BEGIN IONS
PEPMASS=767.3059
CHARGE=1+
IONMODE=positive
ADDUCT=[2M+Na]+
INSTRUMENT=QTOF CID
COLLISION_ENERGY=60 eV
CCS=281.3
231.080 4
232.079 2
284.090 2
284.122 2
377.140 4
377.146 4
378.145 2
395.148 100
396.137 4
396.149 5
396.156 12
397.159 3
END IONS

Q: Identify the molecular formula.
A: C19H21FN4O3
